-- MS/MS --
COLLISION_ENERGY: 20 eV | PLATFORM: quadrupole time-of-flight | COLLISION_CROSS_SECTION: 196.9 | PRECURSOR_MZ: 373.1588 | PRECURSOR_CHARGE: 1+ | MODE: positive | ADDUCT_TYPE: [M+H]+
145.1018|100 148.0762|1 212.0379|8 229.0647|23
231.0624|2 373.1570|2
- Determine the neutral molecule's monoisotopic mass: 372.1508
- Identify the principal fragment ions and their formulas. 212.0379 C9H10NO3S+; 145.1018 C11H13+
- Write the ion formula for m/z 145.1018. C11H13+
- Interpret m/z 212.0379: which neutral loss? C11H15N
- State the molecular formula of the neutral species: C20H24N2O3S
- What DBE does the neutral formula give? 10
- Key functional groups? amide, sulfonamide, benzene ring
- Tentative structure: Cc1cc(S(N)(=O)=O)cc(C(=O)NC2CC(C)(C)c3ccccc32)c1C
